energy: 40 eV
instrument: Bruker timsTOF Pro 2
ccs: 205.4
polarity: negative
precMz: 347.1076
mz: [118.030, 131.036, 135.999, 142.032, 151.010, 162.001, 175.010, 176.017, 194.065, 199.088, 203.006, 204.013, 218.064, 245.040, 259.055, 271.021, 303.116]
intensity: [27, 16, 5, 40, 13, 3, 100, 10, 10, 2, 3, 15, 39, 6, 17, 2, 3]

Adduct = [M-H]-
Precursor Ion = C17H19N2O4S-
Fragments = 259.055 C13H11N2O2S-; 218.064 C12H12NOS-; 204.013 C10H6NO2S-; 175.010 C9H5NOS-; 151.010 C7H5NOS-
Formula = C17H20N2O4S
Smiles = CC(C)Oc1ccc(-c2nc(C(=O)NC(C)(C)C(=O)O)cs2)cc1
